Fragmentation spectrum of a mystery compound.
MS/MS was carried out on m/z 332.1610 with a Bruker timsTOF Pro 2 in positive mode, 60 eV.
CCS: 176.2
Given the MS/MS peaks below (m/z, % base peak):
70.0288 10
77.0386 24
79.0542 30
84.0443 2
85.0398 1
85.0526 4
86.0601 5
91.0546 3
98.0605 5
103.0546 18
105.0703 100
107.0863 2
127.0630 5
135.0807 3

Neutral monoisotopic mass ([M+H]+): 332.1610 - 1.0073 = 331.1537 Da
Elemental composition C17H21N3O4 (+1.6 ppm, RDBE 9), picked from 43 formulas within 10 ppm.
Product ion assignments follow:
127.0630 C6H9NO2+, loss of C11H13N2O2
105.0703 C8H9+, loss of C9H13N3O4
103.0546 C8H7+, loss of C9H15N3O4
98.0605 C5H8NO+, loss of C12H14N2O3
79.0542 C6H7+, loss of C11H15N3O4
77.0386 C6H5+, loss of C11H17N3O4; phenyl
70.0288 C3H4NO+, loss of C14H18N2O3
Likely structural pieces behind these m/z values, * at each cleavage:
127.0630 *CC(=O)N1CCOCC1*
105.0703 *c1c(C)cccc1C
103.0546 *c1c(C)cccc1C
Annotation: Cc1nnc(C2COCCN2C(=O)COc2c(C)cccc2C)o1, C17H21N3O4
